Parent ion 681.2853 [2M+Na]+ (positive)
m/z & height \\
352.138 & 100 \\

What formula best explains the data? C16H19N5O3
Formula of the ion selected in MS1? C32H38N10NaO6+
Which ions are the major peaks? 352.138 C16H19N5NaO3+
Which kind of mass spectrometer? Bruker timsTOF Pro 2
CE: 20 eV
CCS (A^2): 268.4
